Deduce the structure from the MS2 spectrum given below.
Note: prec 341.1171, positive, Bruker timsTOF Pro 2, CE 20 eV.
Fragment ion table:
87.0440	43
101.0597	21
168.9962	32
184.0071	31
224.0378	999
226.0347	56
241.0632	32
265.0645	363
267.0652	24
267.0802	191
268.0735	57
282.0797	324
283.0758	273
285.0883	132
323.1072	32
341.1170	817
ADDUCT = [M+H]+
FORMULA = C15H20N2O5S
SMILES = C1CCOC(CNC(=O)c2cccc(S(=O)(=O)NCC=C)c2)O1
